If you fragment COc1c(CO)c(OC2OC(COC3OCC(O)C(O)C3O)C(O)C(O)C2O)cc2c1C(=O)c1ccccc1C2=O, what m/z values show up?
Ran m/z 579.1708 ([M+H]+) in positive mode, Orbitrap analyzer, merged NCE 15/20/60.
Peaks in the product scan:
peak_list = [(69.033, 2, "C4H5O+"), (83.013, 9, "C4H3O2+"), (85.028, 3, "C4H5O2+"), (153.070, 4), (181.065, 12), (209.060, 9, "C14H9O2+"), (209.117, 6), (211.076, 3, "C14H11O2+"), (237.055, 7, "C15H9O3+"), (239.071, 11, "C15H11O3+"), (240.042, 5, "C14H8O4+"), (255.065, 15, "C15H11O4+"), (267.065, 98, "C16H11O4+"), (285.076, 100, "C16H13O5+"), (399.108, 7, "C21H19O8+"), (447.131, 2, "C22H23O10+")]
